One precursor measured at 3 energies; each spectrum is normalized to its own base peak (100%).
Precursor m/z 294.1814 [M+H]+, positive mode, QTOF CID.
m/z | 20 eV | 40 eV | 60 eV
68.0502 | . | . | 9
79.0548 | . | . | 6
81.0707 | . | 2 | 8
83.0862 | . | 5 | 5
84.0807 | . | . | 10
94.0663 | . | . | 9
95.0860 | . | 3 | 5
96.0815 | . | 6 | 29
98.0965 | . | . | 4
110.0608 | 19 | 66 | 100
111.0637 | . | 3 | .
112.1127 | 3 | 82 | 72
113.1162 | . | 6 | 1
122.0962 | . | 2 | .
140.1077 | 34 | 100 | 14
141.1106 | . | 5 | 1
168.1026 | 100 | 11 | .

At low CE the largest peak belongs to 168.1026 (C9H14NO2+); by high CE, 110.0608 (C6H8NO+) is largest.
Fragments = 168.1026 C9H14NO2+; 140.1077 C8H14NO+; 112.1127 C7H14N+; 110.0608 C6H8NO+; 96.0815 C6H10N+; 84.0807 C5H10N+
Formula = C15H23N3O3
Smiles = O=C1CCCCCCN1CC(=O)NCc1oc(C)nc1C
